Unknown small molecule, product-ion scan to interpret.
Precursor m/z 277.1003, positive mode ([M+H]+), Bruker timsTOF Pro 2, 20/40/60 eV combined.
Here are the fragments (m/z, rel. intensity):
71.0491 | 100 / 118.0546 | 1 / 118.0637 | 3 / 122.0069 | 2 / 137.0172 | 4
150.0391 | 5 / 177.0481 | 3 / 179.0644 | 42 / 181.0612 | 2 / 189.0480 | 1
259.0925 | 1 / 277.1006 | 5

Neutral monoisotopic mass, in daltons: 276.0932. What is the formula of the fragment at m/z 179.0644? C9H11N2S+. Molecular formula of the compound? C14H16N2O2S. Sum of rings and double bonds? 8. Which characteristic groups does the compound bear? amide; nitrile; thiophene. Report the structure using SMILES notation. N#Cc1c(NC(=O)C2CCCO2)sc2c1CCCC2. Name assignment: N-(3-cyano-4,5,6,7-tetrahydro-1-benzothiophen-2-yl)oxolane-2-carboxamide.
